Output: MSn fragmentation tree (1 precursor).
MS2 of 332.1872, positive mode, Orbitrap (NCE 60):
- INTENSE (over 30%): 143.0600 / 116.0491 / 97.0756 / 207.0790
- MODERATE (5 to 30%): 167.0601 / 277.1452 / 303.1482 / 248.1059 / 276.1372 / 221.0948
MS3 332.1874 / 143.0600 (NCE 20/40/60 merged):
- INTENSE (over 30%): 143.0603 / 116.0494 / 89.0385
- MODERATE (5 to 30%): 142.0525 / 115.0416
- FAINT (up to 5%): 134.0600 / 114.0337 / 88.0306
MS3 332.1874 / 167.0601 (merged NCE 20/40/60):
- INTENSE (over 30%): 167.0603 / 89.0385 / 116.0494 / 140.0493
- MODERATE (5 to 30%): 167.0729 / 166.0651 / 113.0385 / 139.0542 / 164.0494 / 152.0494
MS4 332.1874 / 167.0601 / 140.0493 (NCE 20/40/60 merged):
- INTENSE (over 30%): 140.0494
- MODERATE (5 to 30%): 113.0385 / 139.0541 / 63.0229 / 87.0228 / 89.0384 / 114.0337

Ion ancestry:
C20H22N5+, minus C11H15N3 gives C9H7N2+
ADDUCT	[M+H]+
FORMULA	C20H21N5
SMILES	CCCc1cc(-n2ccnc2CC)n2ncc(-c3ccccc3)c2n1
